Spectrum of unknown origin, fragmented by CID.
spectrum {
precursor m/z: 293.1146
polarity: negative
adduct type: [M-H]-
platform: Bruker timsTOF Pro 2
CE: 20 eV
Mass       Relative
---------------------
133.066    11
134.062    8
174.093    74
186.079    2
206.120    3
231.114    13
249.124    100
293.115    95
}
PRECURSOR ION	C14H17N2O5-
FORMULA	C14H18N2O5
GROUPS	carboxylic acid, amide, methoxy, benzene ring
SMILES	Cc1ccc(C(=O)NC(C)(COC)C(N)=O)cc1C(=O)O
